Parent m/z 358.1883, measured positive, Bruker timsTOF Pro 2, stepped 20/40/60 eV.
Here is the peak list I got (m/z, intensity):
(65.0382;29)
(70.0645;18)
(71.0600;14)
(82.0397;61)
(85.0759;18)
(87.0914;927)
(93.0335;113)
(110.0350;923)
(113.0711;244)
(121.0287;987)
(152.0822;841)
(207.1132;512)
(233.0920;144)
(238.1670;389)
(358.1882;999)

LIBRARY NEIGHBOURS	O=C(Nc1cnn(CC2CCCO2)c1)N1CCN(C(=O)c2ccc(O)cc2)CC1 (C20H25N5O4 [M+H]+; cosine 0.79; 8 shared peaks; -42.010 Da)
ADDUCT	[M+H]+
NEUTRAL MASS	357.1801
FORMULA	C18H23N5O3
FRAGMENTS	238.1670 C11H20N5O+, 233.0920 C12H13N2O3+, 207.1132 C11H15N2O2+, 152.0822 C7H10N3O+, 121.0287 C7H5O2+, 113.0711 C5H9N2O+, 110.0350 C4H4N3O+, 87.0914 C4H11N2+
RDBE	10
SMILES	c1cccc(O)c1C(=O)N1CCN(C(=O)Nc2ccn(C(C)C)n2)CC1
